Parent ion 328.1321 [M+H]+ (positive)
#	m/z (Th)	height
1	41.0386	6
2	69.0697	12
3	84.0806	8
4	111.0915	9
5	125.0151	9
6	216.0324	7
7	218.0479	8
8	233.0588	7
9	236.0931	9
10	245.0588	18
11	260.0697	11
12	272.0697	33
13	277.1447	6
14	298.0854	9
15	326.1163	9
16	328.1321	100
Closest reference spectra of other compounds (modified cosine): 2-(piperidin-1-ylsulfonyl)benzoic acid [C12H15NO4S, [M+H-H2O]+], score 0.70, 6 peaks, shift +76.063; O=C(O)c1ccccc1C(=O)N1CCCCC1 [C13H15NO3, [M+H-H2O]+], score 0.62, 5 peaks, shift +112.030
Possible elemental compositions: C13H23ClFNO5 (-0.2 ppm), C17H18ClN5 (-0.8 ppm), C14H18F5NO2 (-2.9 ppm), C13H24F2NO2PS (+4.5 ppm), C7H18F5N7S (-5.0 ppm); 25 CHNOPSFCl formulas within 5 ppm
Formula: C17H18ClN5
Compound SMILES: Cc1cc(Cl)ccc1-n1ncc2c(N3CCCCC3)ncnc21
Instrument: Orbitrap ID-X
Which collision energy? 60% (normalized)
